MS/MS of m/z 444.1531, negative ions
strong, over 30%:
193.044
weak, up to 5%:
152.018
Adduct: [M-H]-
Formula: C21H27N5O2S2
Fragments: 193.044 C9H9N2OS-
Rdbe: 11
Groups: amide, thioether, piperidine, thiophene, pyrazole, pyrimidine
Smiles: Cc1sc2nc(CSC(C)C(=O)N3CCCCC3c3cnn(C)c3)[nH]c(=O)c2c1C
Instrument: Bruker timsTOF Pro 2
Collision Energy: 40 eV
Ccs: 199.2
